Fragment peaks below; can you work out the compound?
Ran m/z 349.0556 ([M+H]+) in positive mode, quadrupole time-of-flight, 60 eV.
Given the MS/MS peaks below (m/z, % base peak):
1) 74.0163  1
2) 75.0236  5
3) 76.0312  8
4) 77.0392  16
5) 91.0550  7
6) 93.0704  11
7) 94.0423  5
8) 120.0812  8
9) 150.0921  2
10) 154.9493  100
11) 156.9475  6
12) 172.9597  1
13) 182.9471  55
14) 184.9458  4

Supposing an [M+H]+ ion, M works out to 349.0556 - 1.0073 = 348.0483 Da.
The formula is C16H17BrN2O2 (+2.8 ppm, RDBE 9).
Assigned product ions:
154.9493 C6H4Br+, loss of C10H14N2O2
120.0812 C8H10N+, loss of C8H8BrNO2
91.0550 C7H7+, loss of C9H11BrN2O2
77.0392 C6H5+, loss of C10H13BrN2O2; phenyl
76.0312 C6H4+, loss of C10H14BrN2O2
75.0236 C6H3+, loss of C10H15BrN2O2
Fragment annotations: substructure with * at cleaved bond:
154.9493 *c1ccccc1Br
120.0812 *Cc1ncc(C)c(*)c1C
77.0392 *c1ccccc1*
76.0312 *c1ccccc1*
Output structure COc1c(C)cnc(CNC(=O)c2ccccc2Br)c1C, formula C16H17BrN2O2.
